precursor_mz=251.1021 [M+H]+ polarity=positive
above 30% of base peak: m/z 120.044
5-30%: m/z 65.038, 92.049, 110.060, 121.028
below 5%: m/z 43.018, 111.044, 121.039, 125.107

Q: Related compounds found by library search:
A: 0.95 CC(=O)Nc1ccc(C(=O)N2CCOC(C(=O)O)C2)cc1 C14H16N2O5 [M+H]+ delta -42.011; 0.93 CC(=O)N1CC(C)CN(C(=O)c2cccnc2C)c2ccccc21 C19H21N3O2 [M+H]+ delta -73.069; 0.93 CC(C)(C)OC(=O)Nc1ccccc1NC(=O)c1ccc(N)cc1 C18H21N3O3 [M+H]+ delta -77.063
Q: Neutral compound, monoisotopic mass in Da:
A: 250.0954
Q: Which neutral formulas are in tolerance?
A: C7H15ClN6O2 (+1.3 ppm), C12H14N2O4 (-2.1 ppm), C13H15FN2S (+3.3 ppm), C12H17ClF2O (+4.9 ppm); 7 CHNOPSFCl formulas within 5 ppm
Q: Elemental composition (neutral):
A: C12H14N2O4
Q: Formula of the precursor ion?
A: C12H15N2O4+
Q: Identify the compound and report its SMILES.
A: CC(=O)Nc1ccc(C(=O)N(C)CC(=O)O)cc1
Q: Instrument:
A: Orbitrap ID-X
Q: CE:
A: NCE 60%
